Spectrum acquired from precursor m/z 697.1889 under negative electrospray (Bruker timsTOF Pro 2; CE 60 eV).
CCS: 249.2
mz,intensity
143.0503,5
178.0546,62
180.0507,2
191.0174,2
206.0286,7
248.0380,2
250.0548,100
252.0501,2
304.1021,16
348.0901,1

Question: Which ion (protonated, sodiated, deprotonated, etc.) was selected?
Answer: [2M-H]-
Question: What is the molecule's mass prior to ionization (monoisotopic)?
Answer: 349.0984
Question: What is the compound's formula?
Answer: C17H19NO5S
Question: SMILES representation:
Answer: C(COC1CCC1)NS(=O)(=O)c1cc(C(=O)O)c2ccccc2c1
